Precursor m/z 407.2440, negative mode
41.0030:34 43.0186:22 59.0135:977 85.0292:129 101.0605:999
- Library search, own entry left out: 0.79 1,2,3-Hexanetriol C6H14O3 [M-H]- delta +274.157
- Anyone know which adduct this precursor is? [M-H]-
- State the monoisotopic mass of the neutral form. 408.2512
- Formula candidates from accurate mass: C23H36O6 (+0.2 ppm), C16H34ClFN8O (-3.8 ppm), C21H41FO2S2 (-4.7 ppm); 25 CHNOPSFCl formulas within 5 ppm
- MolecularFormula: C23H36O6
- Peak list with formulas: 101.0605 C5H9O2-, 85.0292 C4H5O2-, 59.0135 C2H3O2-
- Notable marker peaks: 59.0135 = acetate or sugar cross-ring ion
- Predicted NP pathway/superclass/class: Polyketides / Cyclic polyketides / Monacolins and Monacolin derivatives
- Translate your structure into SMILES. CCC(C)C(=O)OC1CCC=C2C=CC(C)C(CCC(O)CC(O)CC(=O)O)C21
- Proper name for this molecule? Mevinic acid
- Predominant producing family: Trichocomaceae
- Instrument: Orbitrap ID-X
- CE: NCE 60%
